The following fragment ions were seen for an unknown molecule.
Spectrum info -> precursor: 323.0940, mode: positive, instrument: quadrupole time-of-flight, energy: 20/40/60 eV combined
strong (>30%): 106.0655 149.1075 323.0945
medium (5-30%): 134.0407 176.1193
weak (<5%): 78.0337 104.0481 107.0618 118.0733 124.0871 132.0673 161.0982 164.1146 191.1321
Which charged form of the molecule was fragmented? [M+Na]+
Formula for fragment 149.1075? C9H13N2+
Deduce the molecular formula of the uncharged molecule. C15H16N4OS
Equivalents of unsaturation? 10
Structure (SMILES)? n1nc(CN(C)C(C)c2ccccn2)oc1-c1cccs1
